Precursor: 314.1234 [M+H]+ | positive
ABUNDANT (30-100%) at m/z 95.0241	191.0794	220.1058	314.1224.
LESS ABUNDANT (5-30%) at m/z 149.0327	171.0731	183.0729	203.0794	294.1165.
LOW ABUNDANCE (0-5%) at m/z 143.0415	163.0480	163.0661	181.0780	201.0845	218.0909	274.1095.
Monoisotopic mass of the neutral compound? 313.1150. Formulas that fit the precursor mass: C13H14F3N5O (+3.4 ppm), C13H17F2N5S (-3.7 ppm), C12H25Cl2N3S (+4.8 ppm), C8H21ClN7O2P (-6.9 ppm), C13H20N3O4P (-9.6 ppm); 37 CHNOPSFCl formulas within 10 ppm. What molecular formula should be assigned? C13H14F3N5O. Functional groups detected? amide, piperidine, imidazole, pyrazole, trifluoromethyl. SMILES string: O=C(c1cc[nH]n1)N1CCCC(c2ncc(C(F)(F)F)[nH]2)C1. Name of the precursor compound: 1-(1H-pyrazole-3-carbonyl)-3-[5-(trifluoromethyl)-1H-imidazol-2-yl]piperidine. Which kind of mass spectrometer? Bruker timsTOF Pro 2. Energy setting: 20/40/60 eV combined. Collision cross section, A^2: 164.4.
